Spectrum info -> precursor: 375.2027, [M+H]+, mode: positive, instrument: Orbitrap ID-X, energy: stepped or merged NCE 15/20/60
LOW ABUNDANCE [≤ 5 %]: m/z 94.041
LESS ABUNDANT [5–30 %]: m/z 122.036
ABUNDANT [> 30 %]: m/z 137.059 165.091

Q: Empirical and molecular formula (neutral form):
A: C19H26N4O4
Q: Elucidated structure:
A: CCOc1ccc(CNC(=O)N2CCCC(c3nc(C)no3)C2)cc1OC
Q: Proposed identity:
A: N-[(4-ethoxy-3-methoxyphenyl)methyl]-3-(3-methyl-1,2,4-oxadiazol-5-yl)piperidine-1-carboxamide
